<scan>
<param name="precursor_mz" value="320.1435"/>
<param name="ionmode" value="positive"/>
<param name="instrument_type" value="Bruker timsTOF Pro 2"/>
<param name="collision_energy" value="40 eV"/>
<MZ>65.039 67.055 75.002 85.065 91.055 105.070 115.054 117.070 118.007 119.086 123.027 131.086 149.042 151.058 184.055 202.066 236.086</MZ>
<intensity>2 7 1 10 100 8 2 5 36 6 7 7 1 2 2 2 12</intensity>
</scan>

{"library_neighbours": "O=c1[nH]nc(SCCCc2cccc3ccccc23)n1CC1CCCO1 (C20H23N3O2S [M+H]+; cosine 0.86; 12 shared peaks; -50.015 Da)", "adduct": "[M+H]+", "neutral_mass": "319.1354", "candidate_formulas": "C16H21N3O2S (+2.4 ppm), C10H24Cl2FN5O (+6.4 ppm), C8H20ClF2N7O2 (+8.5 ppm); 43 CHNOPSFCl formulas within 10 ppm", "formula": "C16H21N3O2S", "smiles": "O=c1[nH]nc(SCCCc2ccccc2)n1CC1CCCO1"}
